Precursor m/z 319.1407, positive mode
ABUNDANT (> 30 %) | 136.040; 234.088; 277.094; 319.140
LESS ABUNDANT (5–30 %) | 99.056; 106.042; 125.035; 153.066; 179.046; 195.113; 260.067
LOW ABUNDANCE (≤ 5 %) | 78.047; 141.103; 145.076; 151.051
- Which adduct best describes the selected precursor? [M+H]+
- Anyone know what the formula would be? C15H18N4O4
- What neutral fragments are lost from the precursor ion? C3H6 (propene) to 277.094
- What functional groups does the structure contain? nitro, urea, benzene ring
- SMILES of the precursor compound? Cc1cc(NC(=O)N(Cc2ccc([N+](=O)[O-])cc2)C(C)C)no1
- Which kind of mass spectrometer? Bruker timsTOF Pro 2
- Which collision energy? 20 eV
- CCS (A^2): 176.0
